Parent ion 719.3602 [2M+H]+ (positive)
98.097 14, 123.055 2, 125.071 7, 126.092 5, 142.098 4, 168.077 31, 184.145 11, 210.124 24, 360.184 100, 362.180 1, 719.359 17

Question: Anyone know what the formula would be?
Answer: C18H22FN5O2
Question: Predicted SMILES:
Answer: CC(C)N1C(=O)NC2CN(C(=O)NCc3ccc(C#N)c(F)c3)CCC21
Question: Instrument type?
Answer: Bruker timsTOF Pro 2
Question: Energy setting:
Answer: 20/40/60 eV combined
Question: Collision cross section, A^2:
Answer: 240.5
